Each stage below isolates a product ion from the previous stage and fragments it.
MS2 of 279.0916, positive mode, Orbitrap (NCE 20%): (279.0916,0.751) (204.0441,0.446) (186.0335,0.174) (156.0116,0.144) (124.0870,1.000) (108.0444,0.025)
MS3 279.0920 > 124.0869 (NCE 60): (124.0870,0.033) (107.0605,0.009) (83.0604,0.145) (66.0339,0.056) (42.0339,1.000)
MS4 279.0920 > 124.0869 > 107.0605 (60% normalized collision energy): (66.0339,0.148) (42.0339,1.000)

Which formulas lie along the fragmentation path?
C12H15N4O2S+ -(C6H5NO2S)-> C6H10N3+ -(H3N)-> C6H7N2+
Precursor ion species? [M+H]+
Which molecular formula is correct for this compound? C12H14N4O2S
Compound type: Benzenoids > Benzene and substituted derivatives > Benzenesulfonamides
Known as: Sulfisomidine
Inferred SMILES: Cc1cc(NS(=O)(=O)c2ccc(N)cc2)nc(C)n1
